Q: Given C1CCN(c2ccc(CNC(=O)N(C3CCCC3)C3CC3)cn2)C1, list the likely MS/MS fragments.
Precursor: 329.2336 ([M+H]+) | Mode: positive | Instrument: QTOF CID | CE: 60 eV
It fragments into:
| m/z | rel. int. | ion |
|---|---|---|
| 204.114 | 60 | C11H14N3O+ |
| 202.098 | 59 | C11H12N3O+ |
| 200.083 | 2 | C11H10N3O+ |
| 187.075 | 3 | C10H9N3O+ |
| 176.083 | 2 | C9H10N3O+ |
| 174.067 | 4 | C9H8N3O+ |
| 162.116 | 5 | C10H14N2+ |
| 162.067 | 100 | C8H8N3O+ |
| 161.108 | 7 | C10H13N2+ |
| 150.067 | 6 | C7H8N3O+ |
| 133.076 | 5 | C8H9N2+ |
| 133.040 | 13 | C7H5N2O+ |
| 120.069 | 7 | C7H8N2+ |
| 119.061 | 7 | C7H7N2+ |
| 105.045 | 2 | C6H5N2+ |
| 92.050 | 2 | C6H6N+ |
